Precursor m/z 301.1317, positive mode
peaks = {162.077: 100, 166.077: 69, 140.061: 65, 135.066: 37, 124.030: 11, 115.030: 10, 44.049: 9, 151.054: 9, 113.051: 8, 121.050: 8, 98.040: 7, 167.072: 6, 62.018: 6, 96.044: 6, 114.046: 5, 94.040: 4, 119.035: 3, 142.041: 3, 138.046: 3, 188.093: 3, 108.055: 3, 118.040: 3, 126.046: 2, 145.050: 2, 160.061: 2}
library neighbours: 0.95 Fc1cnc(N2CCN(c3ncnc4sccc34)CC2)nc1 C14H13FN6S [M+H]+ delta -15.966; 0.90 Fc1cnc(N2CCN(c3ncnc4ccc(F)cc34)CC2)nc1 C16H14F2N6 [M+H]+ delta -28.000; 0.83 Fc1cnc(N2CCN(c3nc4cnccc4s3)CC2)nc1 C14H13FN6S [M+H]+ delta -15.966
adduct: [M+H]+
formula: C13H13FN8
fragments: 166.077 C8H9FN3+; 162.077 C7H8N5+; 140.061 C6H7FN3+
smiles: Fc1cnc(N2CCN(c3ncnc4nc[nH]c34)CC2)nc1
instrument: Orbitrap ID-X
collision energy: NCE 60%
